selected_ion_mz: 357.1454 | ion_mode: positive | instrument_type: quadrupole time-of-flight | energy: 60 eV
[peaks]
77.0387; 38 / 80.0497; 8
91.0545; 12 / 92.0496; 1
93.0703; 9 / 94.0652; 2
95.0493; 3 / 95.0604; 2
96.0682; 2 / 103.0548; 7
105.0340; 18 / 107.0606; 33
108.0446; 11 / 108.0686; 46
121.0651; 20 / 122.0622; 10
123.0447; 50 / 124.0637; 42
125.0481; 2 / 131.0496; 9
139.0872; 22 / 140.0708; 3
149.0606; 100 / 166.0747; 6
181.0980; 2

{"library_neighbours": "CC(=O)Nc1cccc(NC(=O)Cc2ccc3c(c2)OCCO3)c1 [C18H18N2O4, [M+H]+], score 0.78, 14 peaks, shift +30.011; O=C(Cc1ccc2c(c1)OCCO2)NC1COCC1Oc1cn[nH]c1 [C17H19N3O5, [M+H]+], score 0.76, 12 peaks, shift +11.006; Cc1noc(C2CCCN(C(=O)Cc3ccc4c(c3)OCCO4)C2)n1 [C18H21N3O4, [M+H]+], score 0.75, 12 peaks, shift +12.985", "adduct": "[M+H]+", "formula": "C19H20N2O5", "precursor_ion": "C19H21N2O5+", "fragments": "149.0606 C9H9O2+; 123.0447 C7H7O2+; 108.0686 C6H8N2+", "smiles": "COc1ccc(NC(C)=O)cc1NC(=O)Cc1ccc2c(c1)OCCO2"}
